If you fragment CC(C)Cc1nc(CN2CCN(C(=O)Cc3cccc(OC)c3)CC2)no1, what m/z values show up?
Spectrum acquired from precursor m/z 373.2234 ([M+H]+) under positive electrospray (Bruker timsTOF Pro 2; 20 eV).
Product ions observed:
# s (30-100%)
247.1449
# m (5-30%)
99.0920, 225.1714, 373.2237
# w (0-5%)
289.1661
CCS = 194.9
